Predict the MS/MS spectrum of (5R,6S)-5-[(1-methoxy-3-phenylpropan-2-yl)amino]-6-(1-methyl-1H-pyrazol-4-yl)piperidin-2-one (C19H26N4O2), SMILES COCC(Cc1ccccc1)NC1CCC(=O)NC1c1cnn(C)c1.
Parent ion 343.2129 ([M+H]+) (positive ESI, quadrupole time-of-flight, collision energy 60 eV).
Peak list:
160.088: 0.020
150.103: 0.031
148.088: 0.033
136.088: 0.036
134.072: 0.026
133.076: 0.025
124.087: 0.044
121.077: 0.021
121.064: 0.021
119.061: 0.043
117.070: 0.266
115.055: 0.153
109.076: 0.042
107.061: 0.029
95.061: 0.114
91.055: 1.000
83.061: 0.022
CCS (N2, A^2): 181.2
